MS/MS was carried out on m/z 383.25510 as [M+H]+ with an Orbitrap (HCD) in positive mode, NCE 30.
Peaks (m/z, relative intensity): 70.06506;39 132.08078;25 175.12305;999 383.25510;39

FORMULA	C21H30N6O
FRAGMENTS	175.12305 C11H15N2+, 70.06506 C4H8N+
SMILES	Cn1nccc1C1CN(C(=O)CCN2CCN(c3ccccc3)CC2)CC1N
